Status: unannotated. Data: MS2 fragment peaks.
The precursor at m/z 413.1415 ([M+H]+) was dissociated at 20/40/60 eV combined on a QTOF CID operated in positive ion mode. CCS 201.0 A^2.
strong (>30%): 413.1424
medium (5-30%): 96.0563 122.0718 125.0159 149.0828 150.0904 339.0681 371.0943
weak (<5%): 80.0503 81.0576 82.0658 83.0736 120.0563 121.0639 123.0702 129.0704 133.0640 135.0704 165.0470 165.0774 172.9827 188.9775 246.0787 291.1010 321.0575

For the [M+H]+ case the neutral comes to 413.1415 - 1.0073 = 412.1342 Da.
There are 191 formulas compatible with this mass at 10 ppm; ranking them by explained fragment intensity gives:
C15H19F2N8O2P +1.4 ppm, 100%
C18H25ClN4O3S +1.5 ppm, 100%
C17H25N4O4PS +2.0 ppm, 100%
C13H22F2N6O5S +0.4 ppm, 99%
In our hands C18H25ClN4O3S and C15H19F2N8O2P covered the product ions equally; we went with C18H25ClN4O3S (+1.5 ppm, RDBE 8).
Assigned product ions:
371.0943 C15H20ClN4O3S+, loss of propene (C3H6)
339.0681 C14H16ClN4O2S+, loss of C4H10O
149.0828 C7H9N4+, loss of C11H17ClO3S
125.0159 C7H6Cl+, loss of C11H20N4O3S; chlorobenzyl
122.0718 C6H8N3+, loss of C12H18ClNO3S
120.0563 C6H6N3+, loss of C12H20ClNO3S
96.0563 C4H6N3+, loss of C14H20ClNO3S
80.0503 C5H6N+, loss of C13H20ClN3O3S
In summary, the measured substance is COCc1cc(Cl)cc(S(=O)(=O)N2CCCC(c3nncn3C(C)C)C2)c1, of composition C18H25ClN4O3S.
